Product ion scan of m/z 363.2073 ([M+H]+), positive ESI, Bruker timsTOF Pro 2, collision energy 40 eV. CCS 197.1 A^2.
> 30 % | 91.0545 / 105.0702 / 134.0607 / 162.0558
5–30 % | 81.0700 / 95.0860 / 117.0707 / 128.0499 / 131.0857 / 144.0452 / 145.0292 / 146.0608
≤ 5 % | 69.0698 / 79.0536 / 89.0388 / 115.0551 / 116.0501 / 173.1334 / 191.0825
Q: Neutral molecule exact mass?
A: 362.1994
Q: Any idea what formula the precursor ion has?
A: C23H27N2O2+
Q: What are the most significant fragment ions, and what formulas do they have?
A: 162.0558 C9H8NO2+, 146.0608 C9H8NO+, 145.0292 C9H5O2+, 134.0607 C8H8NO+, 117.0707 C9H9+, 105.0702 C8H9+, 95.0860 C7H11+, 91.0545 C7H7+
Q: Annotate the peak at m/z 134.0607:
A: C8H8NO+
Q: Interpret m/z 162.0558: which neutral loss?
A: C14H19N
Q: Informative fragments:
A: 91.0545 = benzyl/tropylium
Q: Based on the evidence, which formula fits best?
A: C23H26N2O2
Q: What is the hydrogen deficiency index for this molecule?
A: 12
Q: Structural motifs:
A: amide, lactam, benzene ring
Q: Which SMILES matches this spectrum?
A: CC1(c2ccccc2)CCC(NC(=O)C2CNC(=O)c3ccccc32)CC1
